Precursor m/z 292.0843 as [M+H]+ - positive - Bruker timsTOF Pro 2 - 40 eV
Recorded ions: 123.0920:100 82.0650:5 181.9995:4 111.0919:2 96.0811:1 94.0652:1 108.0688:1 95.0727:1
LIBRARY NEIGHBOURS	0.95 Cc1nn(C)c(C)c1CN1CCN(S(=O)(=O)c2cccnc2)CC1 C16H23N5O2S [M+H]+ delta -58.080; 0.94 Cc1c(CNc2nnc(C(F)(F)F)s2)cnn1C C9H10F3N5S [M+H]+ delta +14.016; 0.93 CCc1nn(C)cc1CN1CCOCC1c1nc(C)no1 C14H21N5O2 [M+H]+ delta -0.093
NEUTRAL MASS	291.0766
FORMULA	C10H12F3N5S
SMILES	Cc1nn(C)c(C)c1CNc1nnc(C(F)(F)F)s1
